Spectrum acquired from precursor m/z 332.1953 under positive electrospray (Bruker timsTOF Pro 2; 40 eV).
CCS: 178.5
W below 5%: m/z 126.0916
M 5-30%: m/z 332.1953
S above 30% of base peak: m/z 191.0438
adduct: [M+H]+
neutral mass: 331.1871
precursor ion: C16H25F3N3O+
fragments: 191.0438 C7H6F3N2O+
formula: C16H24F3N3O
rdbe: 5
groups: amide, piperidine, pyrazole, trifluoromethyl
smiles: Cc1nn(CC(F)(F)F)cc1C(=O)N1CCC(C)(C(C)C)CC1
